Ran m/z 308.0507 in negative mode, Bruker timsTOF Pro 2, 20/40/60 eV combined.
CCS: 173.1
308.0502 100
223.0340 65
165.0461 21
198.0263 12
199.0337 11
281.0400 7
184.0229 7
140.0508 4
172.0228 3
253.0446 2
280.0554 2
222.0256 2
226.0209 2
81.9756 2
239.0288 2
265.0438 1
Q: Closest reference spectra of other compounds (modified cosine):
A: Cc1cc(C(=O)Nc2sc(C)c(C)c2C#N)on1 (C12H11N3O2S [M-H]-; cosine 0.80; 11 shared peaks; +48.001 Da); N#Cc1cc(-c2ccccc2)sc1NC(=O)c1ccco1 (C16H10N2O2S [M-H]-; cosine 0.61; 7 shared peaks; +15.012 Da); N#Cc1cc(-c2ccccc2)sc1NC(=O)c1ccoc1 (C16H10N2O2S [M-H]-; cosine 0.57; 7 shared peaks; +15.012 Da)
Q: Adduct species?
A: [M-H]-
Q: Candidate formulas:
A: C12H14ClF2NO4 (+0.1 ppm), C13H12FN3O3S (-1.2 ppm), C16H11N3O2S (+2.5 ppm); 63 CHNOPSFCl formulas within 10 ppm
Q: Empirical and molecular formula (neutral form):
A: C16H11N3O2S
Q: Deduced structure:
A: Cc1cc(C(=O)Nc2sc(-c3ccccc3)cc2C#N)on1
